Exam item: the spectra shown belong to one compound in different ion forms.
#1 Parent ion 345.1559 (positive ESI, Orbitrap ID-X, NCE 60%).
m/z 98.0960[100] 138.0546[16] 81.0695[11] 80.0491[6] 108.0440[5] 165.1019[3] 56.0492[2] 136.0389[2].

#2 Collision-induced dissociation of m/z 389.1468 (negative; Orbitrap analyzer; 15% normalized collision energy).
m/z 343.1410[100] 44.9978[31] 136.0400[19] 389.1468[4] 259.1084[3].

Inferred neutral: 344.1486 from 345.1559 as [M+H]+, 344.1486 from 389.1468 as [M+HCOO]-
Give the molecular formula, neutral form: C17H20N4O4. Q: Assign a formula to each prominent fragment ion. from the [M+H]+ precursor, 138.0546 C7H8NO2+, 108.0440 C6H6NO+, 98.0960 C6H12N+, 81.0695 C6H9+, 80.0491 C5H6N+. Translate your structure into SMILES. Cc1noc(C2(NC(=O)Nc3ccc4c(c3)OCO4)CCCCC2)n1.
